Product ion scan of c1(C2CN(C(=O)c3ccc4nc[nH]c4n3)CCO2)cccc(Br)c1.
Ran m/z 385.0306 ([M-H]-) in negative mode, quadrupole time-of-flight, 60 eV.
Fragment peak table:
m_z 78.9188; h 7; id Br-
m_z 91.0302; h 2
m_z 116.0256; h 9; id C6H2N3-
m_z 117.0332; h 29; id C8H5O-
m_z 118.0411; h 100; id C6H4N3-
m_z 131.0495; h 5; id C9H7O-
m_z 132.0570; h 5
m_z 143.0368; h 2; id C7H3N4-
Collision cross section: 181.9
